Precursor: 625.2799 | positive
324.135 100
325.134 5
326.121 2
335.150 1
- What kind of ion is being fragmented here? [2M+Na]+
- Write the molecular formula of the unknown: C13H23N3O3S
- Hydrogen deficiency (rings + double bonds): 4
- Instrument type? Bruker timsTOF Pro 2
- CE: 20 eV
- CCS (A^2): 261.4
